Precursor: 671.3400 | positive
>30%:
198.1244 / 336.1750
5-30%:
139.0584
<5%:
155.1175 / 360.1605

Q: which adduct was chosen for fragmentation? [2M+H]+
Suggest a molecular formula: C17H25N3O2S
Does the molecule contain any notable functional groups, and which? lactam; urea; piperidine; thiophene
Structure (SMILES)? CCC(NC(=O)N1CCCC2C(=O)N(C)CC21)c1csc(C)c1
MS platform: Bruker timsTOF Pro 2
CE: 20 eV
Collision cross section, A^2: 248.6
